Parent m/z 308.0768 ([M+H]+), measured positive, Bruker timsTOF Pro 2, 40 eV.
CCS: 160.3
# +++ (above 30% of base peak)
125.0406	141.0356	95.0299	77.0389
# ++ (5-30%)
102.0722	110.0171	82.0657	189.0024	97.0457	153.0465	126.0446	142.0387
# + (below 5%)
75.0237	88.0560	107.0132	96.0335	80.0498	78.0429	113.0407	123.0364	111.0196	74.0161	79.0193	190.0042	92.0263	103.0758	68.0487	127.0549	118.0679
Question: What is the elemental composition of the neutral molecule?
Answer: C12H15F2NO4S
Question: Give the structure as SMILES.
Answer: COc1ccc(S(=O)(=O)N2CC(F)CC2CO)cc1F
Question: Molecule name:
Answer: [(2S,4S)-4-fluoro-1-(3-fluoro-4-methoxybenzenesulfonyl)pyrrolidin-2-yl]methanol
